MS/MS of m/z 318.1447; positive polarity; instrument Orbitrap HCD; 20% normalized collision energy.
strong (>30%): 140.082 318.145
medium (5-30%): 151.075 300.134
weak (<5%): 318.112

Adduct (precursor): [M+H]+. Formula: C16H19N3O4. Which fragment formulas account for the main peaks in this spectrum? 300.134 C16H18N3O3+, 151.075 C9H11O2+, 140.082 C6H10N3O+. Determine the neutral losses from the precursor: H2O (water) to 300.134. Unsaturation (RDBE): 9. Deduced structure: c1c(C)[nH]c(CNC(=O)Cc2ccc(OC)c(OC)c2)nc1=O.
